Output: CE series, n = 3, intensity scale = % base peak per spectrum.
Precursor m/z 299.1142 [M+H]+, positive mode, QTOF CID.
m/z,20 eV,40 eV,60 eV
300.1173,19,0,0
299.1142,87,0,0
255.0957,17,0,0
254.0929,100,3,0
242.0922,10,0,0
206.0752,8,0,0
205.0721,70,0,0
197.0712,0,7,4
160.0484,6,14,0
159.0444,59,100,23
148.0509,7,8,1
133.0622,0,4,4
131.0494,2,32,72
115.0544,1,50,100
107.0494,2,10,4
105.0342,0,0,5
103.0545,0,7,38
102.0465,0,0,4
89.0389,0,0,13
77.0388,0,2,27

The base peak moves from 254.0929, C14H12N3O2+, at the lowest energy to 115.0544, C9H7+, at the highest.
List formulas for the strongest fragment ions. 254.0929 C14H12N3O2+; 242.0922 C13H12N3O2+; 205.0721 C9H9N4O2+; 159.0444 C10H7O2+; 131.0494 C9H7O+; 115.0544 C9H7+; 103.0545 C8H7+; 89.0389 C7H5+. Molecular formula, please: C15H14N4O3. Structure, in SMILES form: NC(=O)Cn1cc(NC(=O)C2=Cc3ccccc3OC2)cn1. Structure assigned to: N-[1-(carbamoylmethyl)-1H-pyrazol-4-yl]-2H-chromene-3-carboxamide.
